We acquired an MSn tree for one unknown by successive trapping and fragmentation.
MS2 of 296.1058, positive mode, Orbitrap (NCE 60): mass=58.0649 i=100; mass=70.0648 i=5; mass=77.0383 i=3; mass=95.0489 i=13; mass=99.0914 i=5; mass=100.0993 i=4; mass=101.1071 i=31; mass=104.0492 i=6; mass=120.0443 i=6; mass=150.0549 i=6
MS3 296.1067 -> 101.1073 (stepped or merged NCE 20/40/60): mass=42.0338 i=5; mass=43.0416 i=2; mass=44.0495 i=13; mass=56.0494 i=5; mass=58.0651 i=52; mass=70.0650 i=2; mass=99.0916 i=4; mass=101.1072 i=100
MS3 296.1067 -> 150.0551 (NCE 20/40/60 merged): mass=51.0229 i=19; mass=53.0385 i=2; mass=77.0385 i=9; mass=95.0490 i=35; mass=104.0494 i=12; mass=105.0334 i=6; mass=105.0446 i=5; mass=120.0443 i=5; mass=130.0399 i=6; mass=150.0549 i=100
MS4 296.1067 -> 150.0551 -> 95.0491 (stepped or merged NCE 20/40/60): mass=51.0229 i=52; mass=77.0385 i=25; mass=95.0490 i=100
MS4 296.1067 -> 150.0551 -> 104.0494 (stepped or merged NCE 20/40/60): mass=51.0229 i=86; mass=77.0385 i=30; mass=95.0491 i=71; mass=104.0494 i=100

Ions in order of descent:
C13H18N3O3S+ -(C8H5NO3S)-> C5H13N2+
Adduct: [M+H]+
Formula: C13H17N3O3S
Smiles: CN1CCN(S(=O)(=O)Cc2noc3ccccc23)CC1
